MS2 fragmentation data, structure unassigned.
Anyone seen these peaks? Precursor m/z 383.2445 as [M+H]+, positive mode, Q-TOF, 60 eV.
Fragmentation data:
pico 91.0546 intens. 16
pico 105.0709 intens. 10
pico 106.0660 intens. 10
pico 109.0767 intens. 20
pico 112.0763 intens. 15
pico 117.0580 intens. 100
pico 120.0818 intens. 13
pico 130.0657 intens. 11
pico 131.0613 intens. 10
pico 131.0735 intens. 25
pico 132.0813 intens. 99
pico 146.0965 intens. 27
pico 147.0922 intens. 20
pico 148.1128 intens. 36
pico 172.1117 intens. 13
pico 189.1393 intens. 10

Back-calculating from [M+H]+, 383.2445 - 1.0073 yields a neutral mass of 382.2372 Da.
Elemental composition C22H30N4O2 (+0.9 ppm, RDBE 10), picked from 42 formulas within 10 ppm.
Reading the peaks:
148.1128 C10H14N+, loss of C12H17N3O2
146.0965 C10H12N+, loss of C12H19N3O2
132.0813 C9H10N+, loss of C13H21N3O2
131.0735 C9H9N+, loss of C13H22N3O2
117.0580 C8H7N+, loss of C14H24N3O2
Confirmed: CCn1cc(C2OCCC2C(=O)N2CCN(C(C)C)c3ccccc3C2)cn1 (C22H30N4O2).
